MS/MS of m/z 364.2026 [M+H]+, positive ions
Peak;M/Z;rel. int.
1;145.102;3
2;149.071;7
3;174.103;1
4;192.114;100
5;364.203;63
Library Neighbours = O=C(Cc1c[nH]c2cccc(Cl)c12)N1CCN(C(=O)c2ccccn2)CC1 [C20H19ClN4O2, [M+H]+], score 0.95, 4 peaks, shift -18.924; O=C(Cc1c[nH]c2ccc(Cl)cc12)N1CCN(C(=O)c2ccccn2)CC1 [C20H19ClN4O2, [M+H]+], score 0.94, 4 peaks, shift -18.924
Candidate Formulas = C22H25N3O2 (+1.8 ppm), C14H26F5N3O2 (+2.2 ppm), C15H30FN5S2 (+7.3 ppm); 43 CHNOPSFCl formulas within 10 ppm
Formula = C22H25N3O2
Fragments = 192.114 C10H14N3O+; 149.071 C8H9N2O+; 145.102 C11H13+
Groups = amide; benzene ring; pyridine; piperazine
Smiles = O=C(Cc1ccc2c(c1)CCCC2)N1CCN(C(=O)c2ccccn2)CC1
Name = 1-[4-(pyridine-2-carbonyl)piperazin-1-yl]-2-(5,6,7,8-tetrahydronaphthalen-2-yl)ethan-1-one
Instrument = Bruker timsTOF Pro 2
Collision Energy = 20 eV
Ccs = 180.8
